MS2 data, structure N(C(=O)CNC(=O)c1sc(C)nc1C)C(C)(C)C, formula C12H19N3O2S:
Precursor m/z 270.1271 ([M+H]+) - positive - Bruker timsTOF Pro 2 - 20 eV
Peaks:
'140.0170','0.08' (C6H6NOS+);'169.0436','1.00' (C7H9N2OS+);'171.0407','0.05';'197.0384','0.30' (C8H9N2O2S+);'270.1277','0.53' (C12H20N3O2S+)
Ion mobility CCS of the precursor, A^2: 172.4
